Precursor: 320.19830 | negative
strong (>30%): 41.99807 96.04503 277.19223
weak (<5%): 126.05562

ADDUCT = [M-H]-
FORMULA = C17H27N3O3
FRAGMENTS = 96.04503 C5H6NO-; 41.99807 CNO-
DIAGNOSTIC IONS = 41.99807 = cyanate
SMILES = CCn1cc(CNC(=O)CCCC2CCCCC2)c(=O)[nH]c1=O
INSTRUMENT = Orbitrap ID-X
COLLISION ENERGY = NCE 30
